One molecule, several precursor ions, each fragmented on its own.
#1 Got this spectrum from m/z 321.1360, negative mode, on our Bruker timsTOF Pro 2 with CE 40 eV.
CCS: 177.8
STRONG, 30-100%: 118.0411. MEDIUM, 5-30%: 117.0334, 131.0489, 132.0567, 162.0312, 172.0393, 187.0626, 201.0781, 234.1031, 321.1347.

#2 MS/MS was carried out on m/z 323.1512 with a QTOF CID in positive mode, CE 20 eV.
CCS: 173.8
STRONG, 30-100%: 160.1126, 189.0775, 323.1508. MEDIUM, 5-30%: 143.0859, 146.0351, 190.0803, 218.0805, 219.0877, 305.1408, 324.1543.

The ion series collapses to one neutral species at 322.1433 from 321.1360 as [M-H]-, 322.1439 from 323.1512 as [M+H]+.
FORMULA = C18H18N4O2
FRAGMENTS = from the [M-H]- precursor, 201.0781 C10H9N4O-, 187.0626 C9H7N4O-, 131.0489 C9H7O-, 118.0411 C6H4N3-, 117.0334 C8H5O-
SMILES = [nH]1cnc2ccc(C(=O)N3CCOC(C)(c4ccccc4)C3)nc12
